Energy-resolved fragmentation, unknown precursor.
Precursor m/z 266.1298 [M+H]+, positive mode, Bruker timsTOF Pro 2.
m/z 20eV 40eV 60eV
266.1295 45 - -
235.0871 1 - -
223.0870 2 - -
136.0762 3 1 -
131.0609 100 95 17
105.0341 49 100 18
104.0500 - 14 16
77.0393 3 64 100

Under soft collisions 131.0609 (C8H7N2+) leads; under hard collisions 77.0393 (C6H5+) leads.
- Molecular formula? C16H15N3O
- Putative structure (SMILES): c1ccc2[nH]c(CN(C)C(=O)c3ccccc3)nc2c1
